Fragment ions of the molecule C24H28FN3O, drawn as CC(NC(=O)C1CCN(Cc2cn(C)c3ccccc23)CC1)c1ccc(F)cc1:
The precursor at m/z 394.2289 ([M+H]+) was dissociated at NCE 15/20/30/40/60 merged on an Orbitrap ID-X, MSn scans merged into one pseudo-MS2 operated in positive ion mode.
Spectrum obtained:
51.0229 = 5%; 53.0386 = 2%; 75.0228 = 7%; 77.0385 = 13%; 91.0541 = 5%; 95.0490 = 18%; 102.0463 = 4%; 103.0541 = 10%; 105.0446 = 6%; 115.0541 = 6%; 117.0572 = 2%; 117.0697 = 3%; 128.0493 = 11%; 129.0446 = 3%; 129.0571 = 3%; 143.0728 = 12%; 144.0806 = 100%; 146.0599 = 2%
